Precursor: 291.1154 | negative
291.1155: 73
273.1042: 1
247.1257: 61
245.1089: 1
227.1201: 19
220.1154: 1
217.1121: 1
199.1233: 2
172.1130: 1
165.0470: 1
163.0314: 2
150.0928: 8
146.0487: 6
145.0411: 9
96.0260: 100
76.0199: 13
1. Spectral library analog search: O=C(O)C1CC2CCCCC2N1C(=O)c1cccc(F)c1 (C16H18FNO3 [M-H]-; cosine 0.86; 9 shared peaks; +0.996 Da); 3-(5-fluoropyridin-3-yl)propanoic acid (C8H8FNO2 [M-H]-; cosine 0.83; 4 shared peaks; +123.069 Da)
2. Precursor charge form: [M-H]-
3. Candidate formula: C15H17FN2O3
4. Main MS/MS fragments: 247.1257 C14H16FN2O-, 150.0928 C9H12NO-, 146.0487 C8H6N2O-, 145.0411 C8H5N2O-, 96.0260 C5H3FN-
5. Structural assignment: O=C(O)C1CC2CCCCC2N1C(=O)c1cncc(F)c1
6. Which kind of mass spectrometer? Bruker timsTOF Pro 2
7. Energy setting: stepped 20/40/60 eV
8. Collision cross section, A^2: 166.4
